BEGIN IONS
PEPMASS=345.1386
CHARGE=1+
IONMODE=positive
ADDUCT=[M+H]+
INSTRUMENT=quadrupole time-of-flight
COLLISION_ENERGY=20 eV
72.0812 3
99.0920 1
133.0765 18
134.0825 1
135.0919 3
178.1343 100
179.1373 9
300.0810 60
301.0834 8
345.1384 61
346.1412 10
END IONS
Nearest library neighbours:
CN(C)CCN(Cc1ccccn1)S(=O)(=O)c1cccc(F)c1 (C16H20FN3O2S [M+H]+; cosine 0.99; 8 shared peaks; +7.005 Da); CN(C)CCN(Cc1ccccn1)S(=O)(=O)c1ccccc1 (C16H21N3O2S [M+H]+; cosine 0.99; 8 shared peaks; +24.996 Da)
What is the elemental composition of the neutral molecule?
C17H20N4O2S
Which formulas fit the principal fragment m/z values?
300.0810 C15H14N3O2S+, 178.1343 C10H16N3+, 135.0919 C8H11N2+, 133.0765 C8H9N2+, 72.0812 C4H10N+
Does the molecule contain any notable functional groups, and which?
tertiary amine; nitrile; sulfonamide; benzene ring; pyridine
Which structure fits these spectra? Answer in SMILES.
CN(C)CCN(Cc1ccccn1)S(=O)(=O)c1ccc(C#N)cc1
